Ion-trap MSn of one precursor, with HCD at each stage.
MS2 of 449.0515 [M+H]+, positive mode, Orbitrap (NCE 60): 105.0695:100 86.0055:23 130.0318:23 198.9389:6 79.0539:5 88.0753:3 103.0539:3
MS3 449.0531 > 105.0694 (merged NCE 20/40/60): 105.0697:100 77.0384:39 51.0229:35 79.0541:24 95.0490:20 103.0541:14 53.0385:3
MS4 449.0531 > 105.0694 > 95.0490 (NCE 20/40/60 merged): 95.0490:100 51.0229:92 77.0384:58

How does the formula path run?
C20H22BrN2O3S+ -(C12H13BrN2O3S)-> C8H9+
FORMULA	C20H21BrN2O3S
SMILES	O=C(NC(=S)N1CCOCC1)c1ccc(OCCc2ccccc2)c(Br)c1
NAME	3-bromo-N-(4-morpholinylcarbothioyl)-4-(2-phenylethoxy)benzamide
